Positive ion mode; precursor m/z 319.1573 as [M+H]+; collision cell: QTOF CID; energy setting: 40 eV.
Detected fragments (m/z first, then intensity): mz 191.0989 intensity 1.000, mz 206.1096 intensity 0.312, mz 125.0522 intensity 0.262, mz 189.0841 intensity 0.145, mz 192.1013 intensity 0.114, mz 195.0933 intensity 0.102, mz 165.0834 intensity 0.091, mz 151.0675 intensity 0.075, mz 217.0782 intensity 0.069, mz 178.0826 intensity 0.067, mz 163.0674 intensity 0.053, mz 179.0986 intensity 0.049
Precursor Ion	C16H20FN4O2+
Fragments	195.0933 C10H12FN2O+, 191.0989 C11H12FN2+, 189.0841 C11H10FN2+, 179.0986 C10H12FN2+, 165.0834 C9H10FN2+, 163.0674 C9H8FN2+, 151.0675 C8H8FN2+, 125.0522 C6H6FN2+
Formula	C16H19FN4O2
Smiles	C1(c2noc(CC3(O)CCCN(c4ccc(F)cn4)C3)n2)CC1
